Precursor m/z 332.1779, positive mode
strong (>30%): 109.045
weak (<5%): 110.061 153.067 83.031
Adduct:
[M+H]+
What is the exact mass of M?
331.1696
What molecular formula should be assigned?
C18H22FN3O2
Can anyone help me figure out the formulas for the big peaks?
153.067 C7H9N2O2+, 109.045 C7H6F+
Q: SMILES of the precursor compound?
Cc1noc(C)c1CNC(=O)N(Cc1ccccc1F)C1CCC1
MS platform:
Bruker timsTOF Pro 2
Energy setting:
40 eV
Collision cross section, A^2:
176.1
